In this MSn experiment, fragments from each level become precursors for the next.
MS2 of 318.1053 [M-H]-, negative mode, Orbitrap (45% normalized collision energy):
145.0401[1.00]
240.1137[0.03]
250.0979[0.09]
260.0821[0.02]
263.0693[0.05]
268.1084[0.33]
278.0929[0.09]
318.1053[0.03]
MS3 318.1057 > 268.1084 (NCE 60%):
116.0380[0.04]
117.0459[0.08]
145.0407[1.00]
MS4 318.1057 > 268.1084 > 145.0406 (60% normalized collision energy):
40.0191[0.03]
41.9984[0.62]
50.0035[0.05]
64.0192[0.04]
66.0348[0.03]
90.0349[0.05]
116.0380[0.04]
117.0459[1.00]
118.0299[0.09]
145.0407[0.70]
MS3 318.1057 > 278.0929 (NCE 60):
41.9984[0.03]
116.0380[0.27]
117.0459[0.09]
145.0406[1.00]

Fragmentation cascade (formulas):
C16H14F2N3O2- -(CF2)-> C15H14N3O2- -(C7H9NO)-> C8H5N2O-
C16H14F2N3O2- -(F2H2)-> C16H12N3O2-
- Which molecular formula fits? C16H15F2N3O2
- Output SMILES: O=C(c1cc2ccncc2c(=O)[nH]1)N1CCC2(CC1)CC2(F)F
